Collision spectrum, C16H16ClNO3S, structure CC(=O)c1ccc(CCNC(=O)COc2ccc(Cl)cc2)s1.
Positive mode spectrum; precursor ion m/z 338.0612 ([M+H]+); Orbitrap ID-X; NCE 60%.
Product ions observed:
```
43.0177[1.00] C2H3O+
111.0258[0.32] C6H7S+
141.0097[0.15] C7H6ClO+
153.0364[0.57] C8H9OS+
```
